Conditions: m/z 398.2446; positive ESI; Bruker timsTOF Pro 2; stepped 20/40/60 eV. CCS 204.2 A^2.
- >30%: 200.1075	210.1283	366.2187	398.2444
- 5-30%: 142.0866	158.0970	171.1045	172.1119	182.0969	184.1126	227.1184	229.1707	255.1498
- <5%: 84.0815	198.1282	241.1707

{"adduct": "[M+H]+", "formula": "C23H31N3O3", "smiles": "N1(C(=O)C2CCCN(C(=O)OC)C2)CCC(c2c[nH]c3c(CC)cccc23)CC1"}
